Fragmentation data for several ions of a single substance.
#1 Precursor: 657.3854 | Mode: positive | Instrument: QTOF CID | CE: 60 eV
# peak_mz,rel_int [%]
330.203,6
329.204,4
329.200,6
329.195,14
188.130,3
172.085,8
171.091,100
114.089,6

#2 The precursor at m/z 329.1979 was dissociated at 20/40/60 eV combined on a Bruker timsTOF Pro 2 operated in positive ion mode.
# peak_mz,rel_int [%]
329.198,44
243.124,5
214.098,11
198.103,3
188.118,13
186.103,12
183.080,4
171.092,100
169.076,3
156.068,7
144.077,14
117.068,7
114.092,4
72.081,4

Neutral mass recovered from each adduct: 328.1891 from 657.3854 as [2M+H]+; 328.1906 from 329.1979 as [M+H]+.
1. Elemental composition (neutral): C18H24N4O2
2. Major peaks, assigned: from the [M+H]+ precursor, 214.098 C12H12N3O+, 188.118 C11H14N3+, 186.103 C11H12N3+, 171.092 C11H11N2+, 156.068 C10H8N2+
3. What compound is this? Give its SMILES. CC(=O)NC(C(=O)NC(C)c1ccc(-n2ccnc2)cc1)C(C)C
